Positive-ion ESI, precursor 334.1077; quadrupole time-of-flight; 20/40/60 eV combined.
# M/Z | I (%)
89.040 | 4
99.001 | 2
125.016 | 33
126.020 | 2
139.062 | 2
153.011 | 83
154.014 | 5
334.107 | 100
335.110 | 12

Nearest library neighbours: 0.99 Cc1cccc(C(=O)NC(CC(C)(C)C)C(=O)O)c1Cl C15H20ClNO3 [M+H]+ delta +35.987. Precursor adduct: [M+H]+. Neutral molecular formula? C15H16ClN5O2. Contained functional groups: amide; lactam; benzene ring; aryl chloride. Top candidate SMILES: Cc1ccc(C(=O)N(C)Cc2nnc3n2CCNC3=O)cc1Cl.
